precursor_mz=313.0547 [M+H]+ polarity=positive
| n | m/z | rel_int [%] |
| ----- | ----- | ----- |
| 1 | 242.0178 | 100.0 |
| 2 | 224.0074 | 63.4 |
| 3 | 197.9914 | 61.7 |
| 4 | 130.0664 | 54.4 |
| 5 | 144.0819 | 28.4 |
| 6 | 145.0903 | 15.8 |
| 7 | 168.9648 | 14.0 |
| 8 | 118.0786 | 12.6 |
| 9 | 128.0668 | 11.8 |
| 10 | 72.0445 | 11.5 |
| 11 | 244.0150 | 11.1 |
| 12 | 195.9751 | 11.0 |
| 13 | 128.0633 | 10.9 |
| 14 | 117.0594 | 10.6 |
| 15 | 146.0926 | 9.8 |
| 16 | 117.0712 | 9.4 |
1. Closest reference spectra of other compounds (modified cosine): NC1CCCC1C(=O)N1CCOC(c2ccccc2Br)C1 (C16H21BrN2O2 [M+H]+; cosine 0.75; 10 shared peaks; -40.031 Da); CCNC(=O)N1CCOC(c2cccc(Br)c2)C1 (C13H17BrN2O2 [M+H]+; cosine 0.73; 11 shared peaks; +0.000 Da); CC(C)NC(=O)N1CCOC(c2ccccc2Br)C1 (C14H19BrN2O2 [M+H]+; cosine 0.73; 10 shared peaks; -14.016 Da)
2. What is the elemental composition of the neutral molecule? C13H17BrN2O2
3. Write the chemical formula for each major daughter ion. 242.0178 C10H13BrNO+; 224.0074 C10H11BrN+; 197.9914 C8H9BrN+; 168.9648 C7H6Br+; 145.0903 C10H11N+; 144.0819 C10H10N+; 130.0664 C9H8N+; 118.0786 C9H10+
4. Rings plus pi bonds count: 6
5. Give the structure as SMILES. CC(N)C(=O)N1CCOC(c2ccccc2Br)C1
6. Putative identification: (2R)-2-amino-1-[2-(2-bromophenyl)morpholin-4-yl]propan-1-one
7. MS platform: Bruker timsTOF Pro 2
8. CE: 40 eV
9. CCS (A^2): 162.5
